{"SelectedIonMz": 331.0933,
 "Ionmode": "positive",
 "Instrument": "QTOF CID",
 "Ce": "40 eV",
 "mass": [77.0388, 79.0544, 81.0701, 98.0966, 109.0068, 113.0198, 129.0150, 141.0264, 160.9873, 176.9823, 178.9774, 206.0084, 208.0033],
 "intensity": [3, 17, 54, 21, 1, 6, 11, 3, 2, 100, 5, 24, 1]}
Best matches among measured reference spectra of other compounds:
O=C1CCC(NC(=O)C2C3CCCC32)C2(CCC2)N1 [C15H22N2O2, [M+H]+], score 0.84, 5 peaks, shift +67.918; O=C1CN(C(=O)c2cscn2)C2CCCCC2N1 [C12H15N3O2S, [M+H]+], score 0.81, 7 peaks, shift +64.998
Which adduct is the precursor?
[M+H-H2O]+
Chemical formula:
C14H18F2N2O4S
Precursor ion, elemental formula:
C14H17F2N2O3S+
Identify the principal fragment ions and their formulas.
206.0084 C7H6F2NO2S+; 176.9823 C6H3F2O2S+; 113.0198 C6H3F2+; 98.0966 C6H12N+; 81.0701 C6H9+; 79.0544 C6H7+; 77.0388 C6H5+
Any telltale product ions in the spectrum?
77.0388 = phenyl
Report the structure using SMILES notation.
O=C(CNS(=O)(=O)c1c(F)cccc1F)NCC1(O)CCCC1
